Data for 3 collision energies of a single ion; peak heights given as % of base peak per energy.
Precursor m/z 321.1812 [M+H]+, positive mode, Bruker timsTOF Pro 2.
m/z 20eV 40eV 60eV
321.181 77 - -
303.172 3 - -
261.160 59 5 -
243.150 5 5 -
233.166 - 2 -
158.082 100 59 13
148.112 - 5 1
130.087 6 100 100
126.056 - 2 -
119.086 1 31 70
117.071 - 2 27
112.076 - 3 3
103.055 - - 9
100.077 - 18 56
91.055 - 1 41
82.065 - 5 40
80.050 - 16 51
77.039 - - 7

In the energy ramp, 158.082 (C7H12NO3+) starts as the base peak and 130.087 (C6H12NO2+) ends as it.
1. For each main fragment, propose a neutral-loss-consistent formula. 261.160 C15H21N2O2+, 158.082 C7H12NO3+, 130.087 C6H12NO2+, 119.086 C9H11+, 117.071 C9H9+, 100.077 C5H10NO+, 91.055 C7H7+, 82.065 C5H8N+
2. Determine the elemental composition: C17H24N2O4
3. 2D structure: COC(=O)C1CC(O)CN1CC(=O)NCCc1ccccc1C
